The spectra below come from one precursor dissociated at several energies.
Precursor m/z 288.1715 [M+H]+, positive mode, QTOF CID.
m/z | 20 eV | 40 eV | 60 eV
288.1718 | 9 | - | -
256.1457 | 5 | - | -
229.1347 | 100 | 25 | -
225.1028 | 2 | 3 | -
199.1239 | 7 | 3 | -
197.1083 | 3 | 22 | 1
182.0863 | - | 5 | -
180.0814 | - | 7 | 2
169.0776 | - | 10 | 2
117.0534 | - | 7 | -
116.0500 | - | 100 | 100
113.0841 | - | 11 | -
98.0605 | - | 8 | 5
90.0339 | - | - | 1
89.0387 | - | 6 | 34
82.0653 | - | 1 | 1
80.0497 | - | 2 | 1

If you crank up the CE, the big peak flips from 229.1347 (C14H17N2O+) to 116.0500 (C8H6N+).
Question: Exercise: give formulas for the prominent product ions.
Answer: 229.1347 C14H17N2O+, 197.1083 C13H13N2+, 169.0776 C11H9N2+, 116.0500 C8H6N+, 113.0841 C6H11NO+, 89.0387 C7H5+
Question: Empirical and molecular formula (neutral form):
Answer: C16H21N3O2
Question: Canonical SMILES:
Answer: CNC(=O)C1(COC)CCCN1Cc1ccccc1C#N
Question: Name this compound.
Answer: 1-[(2-cyanophenyl)methyl]-2-(methoxymethyl)-N-methylpyrrolidine-2-carboxamide
